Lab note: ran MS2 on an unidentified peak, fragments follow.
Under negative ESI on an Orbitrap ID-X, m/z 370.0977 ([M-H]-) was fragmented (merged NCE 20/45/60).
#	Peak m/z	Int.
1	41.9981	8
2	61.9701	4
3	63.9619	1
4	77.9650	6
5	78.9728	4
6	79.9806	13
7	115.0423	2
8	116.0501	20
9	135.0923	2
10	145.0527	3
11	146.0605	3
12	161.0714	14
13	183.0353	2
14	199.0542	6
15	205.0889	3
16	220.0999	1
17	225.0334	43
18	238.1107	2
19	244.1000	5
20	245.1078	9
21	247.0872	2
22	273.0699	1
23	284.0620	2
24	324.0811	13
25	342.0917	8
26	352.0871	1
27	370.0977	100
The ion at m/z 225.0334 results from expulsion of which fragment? C8H7N3. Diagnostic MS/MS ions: 41.9981 = cyanate. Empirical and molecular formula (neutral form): C17H17N5O3S. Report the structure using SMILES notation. Cc1cc(S(N)(=O)=O)cc(NC(=O)c2cccc(-n3ccnn3)c2)c1C.
